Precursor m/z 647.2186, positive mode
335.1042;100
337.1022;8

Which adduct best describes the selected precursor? [2M+Na]+
Which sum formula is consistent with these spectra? C14H20N2O4S
Instrument: Bruker timsTOF Pro 2
CE: 20 eV
Collision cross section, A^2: 261.0
